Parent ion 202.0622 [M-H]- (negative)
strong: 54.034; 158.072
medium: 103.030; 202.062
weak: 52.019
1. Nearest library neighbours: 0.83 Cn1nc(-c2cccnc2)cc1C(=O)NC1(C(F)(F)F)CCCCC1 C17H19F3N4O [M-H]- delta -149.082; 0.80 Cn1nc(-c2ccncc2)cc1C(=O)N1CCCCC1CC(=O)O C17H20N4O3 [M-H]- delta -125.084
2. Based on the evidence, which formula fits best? C10H9N3O2
3. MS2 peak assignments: 158.072 C9H8N3-
4. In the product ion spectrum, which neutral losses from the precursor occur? CO2 (carbon dioxide) to 158.072
5. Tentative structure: Cn1nc(-c2ccncc2)cc1C(=O)O
6. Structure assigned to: 1-methyl-3-(pyridin-4-yl)-1H-pyrazole-5-carboxylic acid
7. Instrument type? Orbitrap ID-X
8. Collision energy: NCE 20
